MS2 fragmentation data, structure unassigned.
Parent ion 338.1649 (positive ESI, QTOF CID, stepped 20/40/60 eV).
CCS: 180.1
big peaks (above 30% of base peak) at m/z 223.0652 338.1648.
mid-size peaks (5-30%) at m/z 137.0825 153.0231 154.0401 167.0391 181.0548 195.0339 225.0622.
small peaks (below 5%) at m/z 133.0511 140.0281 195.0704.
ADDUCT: [M+H]+
FORMULA: C15H23N5O2S
SMILES: c12c(NCCCN3CCCOC(C)C3)ncnc1SCC(=O)N2
